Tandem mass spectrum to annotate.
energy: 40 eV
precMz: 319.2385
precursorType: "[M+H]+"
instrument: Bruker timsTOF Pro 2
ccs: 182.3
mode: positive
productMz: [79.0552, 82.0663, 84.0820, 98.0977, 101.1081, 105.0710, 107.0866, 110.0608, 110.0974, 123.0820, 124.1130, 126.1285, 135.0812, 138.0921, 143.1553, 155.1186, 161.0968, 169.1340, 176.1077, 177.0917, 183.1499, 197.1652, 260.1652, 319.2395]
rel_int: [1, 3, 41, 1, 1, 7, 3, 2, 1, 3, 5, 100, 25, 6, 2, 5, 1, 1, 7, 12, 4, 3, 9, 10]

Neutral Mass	318.2307
Precursor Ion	C19H31N2O2+
Fragments	135.0812 C9H11O+, 126.1285 C8H16N+, 84.0820 C5H10N+
Diagnostic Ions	84.0820 = tetrahydropyridinium (piperidine type)
Formula	C19H30N2O2
Rdbe	6
Groups	amide, tertiary amine, benzene ring, piperidine
Smiles	Cc1ccc(OCCC(=O)NC2CCN(C(C)C)CC2)cc1C
